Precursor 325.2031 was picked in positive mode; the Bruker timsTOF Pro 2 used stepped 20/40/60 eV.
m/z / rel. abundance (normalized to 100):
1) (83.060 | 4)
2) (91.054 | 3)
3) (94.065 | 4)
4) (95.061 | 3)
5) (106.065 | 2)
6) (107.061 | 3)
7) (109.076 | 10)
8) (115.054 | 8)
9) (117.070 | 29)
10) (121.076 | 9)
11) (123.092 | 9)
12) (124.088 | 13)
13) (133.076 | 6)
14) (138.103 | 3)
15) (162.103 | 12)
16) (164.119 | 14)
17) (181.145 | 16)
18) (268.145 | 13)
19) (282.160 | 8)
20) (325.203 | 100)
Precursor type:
[M+H]+
What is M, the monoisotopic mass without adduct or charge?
324.1950
Write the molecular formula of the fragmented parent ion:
C19H25N4O+
Annotate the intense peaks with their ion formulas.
181.145 C9H17N4+; 164.119 C9H14N3+; 117.070 C9H9+
Label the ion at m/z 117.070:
C9H9+
From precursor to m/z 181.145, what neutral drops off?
C10H8O
Formula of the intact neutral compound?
C19H24N4O
Rings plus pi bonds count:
10
Groups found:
amide; tertiary amine; benzene ring; pyrrolidine; imidazole
Identify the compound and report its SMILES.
CN1CC(NC(=O)C2Cc3ccccc3C2)C(c2cncn2C)C1
